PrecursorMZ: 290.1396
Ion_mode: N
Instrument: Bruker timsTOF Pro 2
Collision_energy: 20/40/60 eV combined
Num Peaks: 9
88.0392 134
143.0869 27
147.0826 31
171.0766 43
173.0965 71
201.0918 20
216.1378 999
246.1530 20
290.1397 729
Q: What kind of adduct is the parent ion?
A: [M-H]-
Q: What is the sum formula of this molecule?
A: C16H21NO4
Q: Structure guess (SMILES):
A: Cc1ccc(C2OCCCC2C(=O)N(C)CC(=O)O)cc1
Q: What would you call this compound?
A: 2-{N-methyl-1-[2-(4-methylphenyl)oxan-3-yl]formamido}acetic acid
